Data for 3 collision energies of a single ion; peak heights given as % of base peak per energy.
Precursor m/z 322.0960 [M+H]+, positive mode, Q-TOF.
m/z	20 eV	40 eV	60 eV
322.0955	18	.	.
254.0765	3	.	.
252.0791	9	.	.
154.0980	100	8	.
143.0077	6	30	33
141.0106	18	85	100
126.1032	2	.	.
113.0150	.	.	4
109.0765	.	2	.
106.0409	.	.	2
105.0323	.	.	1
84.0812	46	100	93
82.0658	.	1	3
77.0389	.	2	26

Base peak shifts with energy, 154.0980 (C7H12N3O+) first, then 141.0106 (C7H6ClO+) at the top of the ramp.
1. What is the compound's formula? C15H16ClN3O3
2. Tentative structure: O=C(Cc1ccc(O)cc1Cl)N1CCCCC1c1ncon1
